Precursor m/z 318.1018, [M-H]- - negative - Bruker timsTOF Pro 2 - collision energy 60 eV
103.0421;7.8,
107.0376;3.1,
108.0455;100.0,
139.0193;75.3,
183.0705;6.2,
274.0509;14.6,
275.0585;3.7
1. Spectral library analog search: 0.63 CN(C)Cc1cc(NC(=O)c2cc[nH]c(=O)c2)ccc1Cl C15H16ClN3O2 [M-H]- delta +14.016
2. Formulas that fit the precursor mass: C16H18ClN3O2 (+1.0 ppm), C12H11F2N9 (-4.6 ppm), C9H23ClN3O5P (+8.4 ppm); 55 CHNOPSFCl formulas within 10 ppm
3. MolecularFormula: C16H18ClN3O2
4. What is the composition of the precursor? C16H17ClN3O2-
5. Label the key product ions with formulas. 275.0585 C14H12ClN2O2-; 274.0509 C14H11ClN2O2-; 183.0705 C9H12ClN2-; 108.0455 C6H6NO-; 103.0421 C7H5N-
6. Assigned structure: c1cc(Cl)c(CN(C)C)cc1NC(=O)c1ccc(C)[nH]c1=O
